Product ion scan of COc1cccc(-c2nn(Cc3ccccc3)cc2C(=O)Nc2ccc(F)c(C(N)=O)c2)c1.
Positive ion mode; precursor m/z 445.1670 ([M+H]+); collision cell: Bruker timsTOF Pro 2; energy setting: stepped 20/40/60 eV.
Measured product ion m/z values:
91.0549 / 77; 201.0670 / 19; 265.1347 / 6; 291.1138 / 100; 338.0947 / 2 = C18H13FN3O3+; 428.1424 / 9 = C25H19FN3O3+; 445.1674 / 31 = C25H22FN4O3+
